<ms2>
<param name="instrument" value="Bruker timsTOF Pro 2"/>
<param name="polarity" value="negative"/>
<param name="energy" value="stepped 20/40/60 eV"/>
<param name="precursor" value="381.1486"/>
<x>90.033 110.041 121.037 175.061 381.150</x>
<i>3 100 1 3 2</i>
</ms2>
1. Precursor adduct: [M-H]-
2. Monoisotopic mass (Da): 382.1554
3. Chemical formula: C19H19FN6O2
4. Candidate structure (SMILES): Cc1noc(-c2cccnc2N2CCC(NC(=O)Nc3ccc(F)cc3)C2)n1
